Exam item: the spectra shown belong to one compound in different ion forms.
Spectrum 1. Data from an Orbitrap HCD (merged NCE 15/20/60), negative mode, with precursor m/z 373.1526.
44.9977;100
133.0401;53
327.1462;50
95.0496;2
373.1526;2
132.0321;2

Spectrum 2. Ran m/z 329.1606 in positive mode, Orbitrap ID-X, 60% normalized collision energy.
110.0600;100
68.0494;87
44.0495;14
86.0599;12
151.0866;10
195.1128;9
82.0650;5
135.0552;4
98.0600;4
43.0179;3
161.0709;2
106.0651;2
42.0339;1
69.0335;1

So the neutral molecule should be 328.1544 from 373.1526 as [M+HCOO]-, 328.1533 from 329.1606 as [M+H]+.
Molecular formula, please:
C17H20N4O3
Assign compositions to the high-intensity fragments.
from the [M+H]+ precursor, 151.0866 C8H11N2O+; 110.0600 C6H8NO+; 86.0599 C4H8NO+; 68.0494 C4H6N+; 44.0495 C2H6N+
Please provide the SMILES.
n1(CCNC(=O)CCc2c(C)noc2C)cc(-c2ccco2)cn1
